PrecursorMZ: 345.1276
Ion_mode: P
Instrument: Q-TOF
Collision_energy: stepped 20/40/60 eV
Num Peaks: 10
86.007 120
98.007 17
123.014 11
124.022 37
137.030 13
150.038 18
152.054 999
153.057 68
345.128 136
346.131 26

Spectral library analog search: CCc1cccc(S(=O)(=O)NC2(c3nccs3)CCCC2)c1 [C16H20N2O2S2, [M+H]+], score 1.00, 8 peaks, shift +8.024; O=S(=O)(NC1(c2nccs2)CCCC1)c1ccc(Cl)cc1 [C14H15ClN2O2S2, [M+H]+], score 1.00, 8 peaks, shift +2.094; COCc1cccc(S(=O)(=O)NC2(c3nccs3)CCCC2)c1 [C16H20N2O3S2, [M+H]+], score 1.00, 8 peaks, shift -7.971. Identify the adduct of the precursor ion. [M+H]+. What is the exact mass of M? 344.1195. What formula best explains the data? C18H20N2O3S. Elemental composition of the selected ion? C18H21N2O3S+. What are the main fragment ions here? 152.054 C8H10NS+; 124.022 C6H6NS+; 86.007 C3H4NS+. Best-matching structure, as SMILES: O=C(CCc1ccc(C(=O)O)cc1)NC1(c2nccs2)CCCC1.
